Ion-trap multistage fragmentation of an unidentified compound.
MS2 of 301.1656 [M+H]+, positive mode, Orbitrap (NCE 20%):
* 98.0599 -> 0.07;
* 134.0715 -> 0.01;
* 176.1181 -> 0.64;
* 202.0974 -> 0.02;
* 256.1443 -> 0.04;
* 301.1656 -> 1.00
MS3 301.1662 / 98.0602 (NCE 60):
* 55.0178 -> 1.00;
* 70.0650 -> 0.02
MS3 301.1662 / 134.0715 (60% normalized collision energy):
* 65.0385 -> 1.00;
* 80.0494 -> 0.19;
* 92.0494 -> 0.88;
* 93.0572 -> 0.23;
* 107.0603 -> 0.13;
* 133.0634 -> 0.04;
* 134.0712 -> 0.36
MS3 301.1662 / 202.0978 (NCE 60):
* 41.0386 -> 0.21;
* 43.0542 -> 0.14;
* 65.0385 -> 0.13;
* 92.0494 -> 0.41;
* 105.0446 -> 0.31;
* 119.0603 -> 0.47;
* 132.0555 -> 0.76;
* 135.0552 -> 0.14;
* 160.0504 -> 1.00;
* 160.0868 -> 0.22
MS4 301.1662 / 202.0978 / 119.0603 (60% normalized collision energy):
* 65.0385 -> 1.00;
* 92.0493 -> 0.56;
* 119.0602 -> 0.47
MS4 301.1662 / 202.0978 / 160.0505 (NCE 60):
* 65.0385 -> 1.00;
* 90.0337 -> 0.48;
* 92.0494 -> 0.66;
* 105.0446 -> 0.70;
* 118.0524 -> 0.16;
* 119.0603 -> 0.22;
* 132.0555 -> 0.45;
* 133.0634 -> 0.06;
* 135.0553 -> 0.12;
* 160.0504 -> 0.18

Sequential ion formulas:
C16H21N4O2+, minus C11H13N3O gives C5H8NO+
C16H21N4O2+, minus C9H13NO2 gives C7H8N3+
C16H21N4O2+, minus C5H9NO gives C11H12N3O+, minus C4H5NO gives C7H7N2+
C16H21N4O2+, minus C5H9NO gives C11H12N3O+, minus C3H6 gives C8H6N3O+
1. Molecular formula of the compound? C16H20N4O2
2. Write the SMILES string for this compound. CCCn1c(NC(=O)C2CCCC(=O)N2)nc2ccccc21
